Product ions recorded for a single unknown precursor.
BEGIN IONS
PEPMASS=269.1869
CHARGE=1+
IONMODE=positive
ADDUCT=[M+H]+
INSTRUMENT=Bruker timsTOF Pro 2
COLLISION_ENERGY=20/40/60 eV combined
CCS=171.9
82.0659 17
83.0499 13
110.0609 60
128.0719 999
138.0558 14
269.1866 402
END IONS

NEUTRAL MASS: 268.1787
FRAGMENTS: 128.0719 C6H10NO2+; 110.0609 C6H8NO+
FORMULA: C14H24N2O3
SMILES: CC1CCC(NC(=O)CN2CCC(C(=O)O)C2)CC1
